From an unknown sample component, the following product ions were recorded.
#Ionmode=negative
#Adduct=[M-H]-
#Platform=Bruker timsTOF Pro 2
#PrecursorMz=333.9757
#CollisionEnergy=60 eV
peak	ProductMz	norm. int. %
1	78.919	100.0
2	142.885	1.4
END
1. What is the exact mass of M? 334.9827
2. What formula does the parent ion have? C11H13BrNO4S-
3. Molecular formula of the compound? C11H14BrNO4S
4. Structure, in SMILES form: Cc1ccc(Br)c(S(=O)(=O)N(C)C(C)C(=O)O)c1
